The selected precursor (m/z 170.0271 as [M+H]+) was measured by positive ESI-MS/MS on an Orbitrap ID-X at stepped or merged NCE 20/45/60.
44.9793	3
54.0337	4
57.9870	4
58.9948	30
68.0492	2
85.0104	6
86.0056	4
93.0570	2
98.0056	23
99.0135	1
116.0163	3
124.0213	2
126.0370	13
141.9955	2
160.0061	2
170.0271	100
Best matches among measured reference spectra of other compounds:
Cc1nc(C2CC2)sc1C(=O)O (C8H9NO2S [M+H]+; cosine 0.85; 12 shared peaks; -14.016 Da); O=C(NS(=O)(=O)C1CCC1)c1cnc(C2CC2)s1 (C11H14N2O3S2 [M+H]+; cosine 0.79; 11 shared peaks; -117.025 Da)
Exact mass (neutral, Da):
169.0197
Possible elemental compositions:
C7H7NO2S (+0.4 ppm), C5HF2N5 (-1.1 ppm)
Provide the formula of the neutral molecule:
C7H7NO2S
Which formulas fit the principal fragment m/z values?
126.0370 C6H8NS+, 98.0056 C4H4NS+, 86.0056 C3H4NS+
Loss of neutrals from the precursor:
CO2 (carbon dioxide) to 126.0370
Enter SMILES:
s1c(C(=O)O)cnc1C1CC1
